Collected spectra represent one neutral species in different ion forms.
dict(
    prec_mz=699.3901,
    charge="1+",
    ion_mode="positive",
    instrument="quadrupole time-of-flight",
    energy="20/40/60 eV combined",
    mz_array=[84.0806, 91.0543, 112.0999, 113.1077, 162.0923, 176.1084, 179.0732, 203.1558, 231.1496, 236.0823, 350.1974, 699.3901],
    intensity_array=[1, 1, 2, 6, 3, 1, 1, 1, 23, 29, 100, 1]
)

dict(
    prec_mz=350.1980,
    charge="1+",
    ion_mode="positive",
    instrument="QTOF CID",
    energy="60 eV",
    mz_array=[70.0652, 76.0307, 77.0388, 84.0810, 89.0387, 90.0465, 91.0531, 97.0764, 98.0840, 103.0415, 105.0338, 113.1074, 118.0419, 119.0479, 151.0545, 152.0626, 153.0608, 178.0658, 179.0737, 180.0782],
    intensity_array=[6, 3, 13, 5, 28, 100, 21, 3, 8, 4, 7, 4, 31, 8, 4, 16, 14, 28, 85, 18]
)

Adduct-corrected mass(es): 349.1914 from 699.3901 as [2M+H]+; 349.1907 from 350.1980 as [M+H]+.
What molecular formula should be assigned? C20H23N5O. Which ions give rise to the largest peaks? from the [M+H]+ precursor, 118.0419 C6H4N3+, 98.0840 C5H10N2+, 90.0465 C7H6+, 89.0387 C7H5+, 77.0388 C6H5+. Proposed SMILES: CC1CN(C)CCN1C(=O)c1ccc(Cn2nnc3ccccc32)cc1. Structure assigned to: 1-{[4-(2,4-dimethylpiperazine-1-carbonyl)phenyl]methyl}-1H-1,2,3-benzotriazole.
